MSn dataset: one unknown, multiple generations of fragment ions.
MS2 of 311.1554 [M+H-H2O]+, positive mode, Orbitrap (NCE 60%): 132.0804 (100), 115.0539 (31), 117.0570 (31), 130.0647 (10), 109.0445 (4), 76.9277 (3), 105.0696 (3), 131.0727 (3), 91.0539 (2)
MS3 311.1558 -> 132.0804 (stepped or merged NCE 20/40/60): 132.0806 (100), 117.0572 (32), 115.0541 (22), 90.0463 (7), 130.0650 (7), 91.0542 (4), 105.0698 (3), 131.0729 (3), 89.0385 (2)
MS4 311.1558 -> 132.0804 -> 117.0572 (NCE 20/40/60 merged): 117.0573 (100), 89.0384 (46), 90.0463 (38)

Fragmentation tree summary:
C19H20FN2O+ -(C10H10FNO)-> C9H10N+ -(CH3)-> C8H7N+
Question: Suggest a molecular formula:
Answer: C19H21FN2O2
Question: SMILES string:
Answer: CC(Cc1ccccc1F)NC(=O)NC1Cc2ccccc2C1O
